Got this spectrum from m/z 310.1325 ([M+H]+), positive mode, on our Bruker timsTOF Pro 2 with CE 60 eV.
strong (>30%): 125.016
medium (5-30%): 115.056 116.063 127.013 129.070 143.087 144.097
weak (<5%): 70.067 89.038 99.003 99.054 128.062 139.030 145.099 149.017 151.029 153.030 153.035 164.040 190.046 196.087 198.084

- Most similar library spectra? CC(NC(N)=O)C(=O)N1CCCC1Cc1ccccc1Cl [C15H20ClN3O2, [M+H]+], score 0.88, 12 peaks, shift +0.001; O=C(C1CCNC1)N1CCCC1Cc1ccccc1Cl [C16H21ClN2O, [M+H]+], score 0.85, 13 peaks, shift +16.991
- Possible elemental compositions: C8H20ClN9S (+0.4 ppm), C12H21ClFN3O3 (-1.0 ppm), C15H20ClN3O2 (+2.6 ppm), C16H15N5O2 (+8.6 ppm); 33 CHNOPSFCl formulas within 10 ppm
- Composition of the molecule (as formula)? C15H20ClN3O2
- Interpreted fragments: 143.087 C11H11+, 129.070 C10H9+, 125.016 C7H6Cl+, 116.063 C9H8+, 115.056 C9H7+
- Diagnostic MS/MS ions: 125.016 = chlorobenzyl; 70.067 = pyrrolinium (proline/pyrrolidine immonium)
- Please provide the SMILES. CN(CC(=O)N1CCCC1Cc1ccccc1Cl)C(N)=O
